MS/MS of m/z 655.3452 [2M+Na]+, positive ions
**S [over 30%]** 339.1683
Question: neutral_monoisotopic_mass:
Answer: 316.1787
Question: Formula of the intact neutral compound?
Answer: C18H24N2O3
Question: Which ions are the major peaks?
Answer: 339.1683 C18H24N2NaO3+
Question: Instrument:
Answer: Bruker timsTOF Pro 2
Question: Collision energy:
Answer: 20/40/60 eV combined
Question: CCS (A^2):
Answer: 254.4
